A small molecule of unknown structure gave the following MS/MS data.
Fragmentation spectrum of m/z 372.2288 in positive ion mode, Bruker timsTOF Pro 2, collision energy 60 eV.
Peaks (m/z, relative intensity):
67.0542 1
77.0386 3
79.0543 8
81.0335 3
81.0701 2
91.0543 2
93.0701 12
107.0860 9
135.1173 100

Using [M+H]+, the arithmetic 372.2288 - 1.0073 gives 371.2215 Da for M.
Accurate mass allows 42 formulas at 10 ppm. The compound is C21H29N3O3 (+1.7 ppm, 9 rings plus double bonds).
Here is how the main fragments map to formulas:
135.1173 C10H15+, loss of C11H15N3O3
107.0860 C8H11+, loss of C13H19N3O3
93.0701 C7H9+, loss of C14H21N3O3
81.0335 C5H5O+, loss of C16H25N3O2
79.0543 C6H7+, loss of C15H23N3O3
Assign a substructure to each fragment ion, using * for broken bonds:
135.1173 *C12CC3CC(CC(C3)C1)C2
81.0335 *Cc1ccco1
These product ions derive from O=C(NCc1ccco1)N1CCN(C(=O)C23CC4CC(CC(C4)C2)C3)CC1, molecular formula C21H29N3O3.
